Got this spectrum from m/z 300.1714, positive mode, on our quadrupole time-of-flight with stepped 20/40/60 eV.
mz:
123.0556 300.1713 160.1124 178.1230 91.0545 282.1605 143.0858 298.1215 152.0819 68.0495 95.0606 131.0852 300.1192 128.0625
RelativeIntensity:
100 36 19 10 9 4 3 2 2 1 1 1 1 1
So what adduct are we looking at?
[M+H]+
Suggest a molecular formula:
C17H21N3O2
Functional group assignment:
amide; alcohol; benzene ring; pyrrolidine; pyrazole
Identify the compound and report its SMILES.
Cc1[nH]nc(C(=O)N2CCC(CO)(c3ccccc3)C2)c1C
